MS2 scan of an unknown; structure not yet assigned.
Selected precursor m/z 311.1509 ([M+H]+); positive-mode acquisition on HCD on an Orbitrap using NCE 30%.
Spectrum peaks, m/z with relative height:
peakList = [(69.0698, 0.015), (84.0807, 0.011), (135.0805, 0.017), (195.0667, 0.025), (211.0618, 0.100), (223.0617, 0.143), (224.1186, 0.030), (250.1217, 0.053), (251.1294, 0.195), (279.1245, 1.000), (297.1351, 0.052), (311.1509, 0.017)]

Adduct [M+H]+ -> M = 311.1509 - 1.0073 = 310.1436 Da
Of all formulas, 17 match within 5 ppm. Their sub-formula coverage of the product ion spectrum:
C8H20FN8O2P +1.7 ppm, 100%
C17H18N4O2 +2.1 ppm, 100%
C13H23FO7 +2.7 ppm, 96%
C9H22N6O4S +4.2 ppm, 99%
Candidate C17H18N4O2 preferred (+2.1 ppm, RDBE 11); candidates such as C8H20FN8O2P achieve the same coverage only with more heteroatom kinds.
Identify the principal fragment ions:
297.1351 C16H17N4O2+, loss of CH2
279.1245 C16H15N4O+, loss of methanol (CH4O)
251.1294 C15H15N4+, loss of C2H4O2
223.0617 C12H7N4O+, loss of C5H12O
211.0618 C11H7N4O+, loss of C6H12O
Pieces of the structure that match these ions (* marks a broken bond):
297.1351 *OC(=O)C(C#N)c1nc2ccccc2nc1N1CCCCC1
279.1245 *C(=O)C(C#N)c1nc2ccccc2nc1N1CCCCC1
251.1294 *C(C#N)c1nc2ccccc2nc1N1CCCCC1
Best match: c1cccc2nc(N3CCCCC3)c(C(C#N)C(=O)OC)nc12 [C17H18N4O2]
